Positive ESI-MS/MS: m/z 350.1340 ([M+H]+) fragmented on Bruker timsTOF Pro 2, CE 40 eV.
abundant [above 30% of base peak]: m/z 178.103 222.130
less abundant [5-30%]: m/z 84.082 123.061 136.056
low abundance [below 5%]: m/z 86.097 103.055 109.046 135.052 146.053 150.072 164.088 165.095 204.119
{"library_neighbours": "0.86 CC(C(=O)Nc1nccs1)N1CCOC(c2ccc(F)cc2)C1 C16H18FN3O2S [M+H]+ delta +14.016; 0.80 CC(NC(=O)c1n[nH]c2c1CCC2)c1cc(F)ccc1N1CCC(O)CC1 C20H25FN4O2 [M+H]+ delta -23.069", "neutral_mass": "349.1260", "candidate_formulas": "C11H26Cl2FN5S (-0.8 ppm), C17H20FN3O2S (+2.0 ppm), C12H15F4N7O (-2.0 ppm), C14H24ClF4NS (+3.8 ppm), C10H17F2N9OS (+6.4 ppm); 76 CHNOPSFCl formulas within 10 ppm", "formula": "C17H20FN3O2S", "smiles": "CC1CN(C(C)C(=O)Nc2nccs2)CC(c2ccc(F)cc2)O1"}
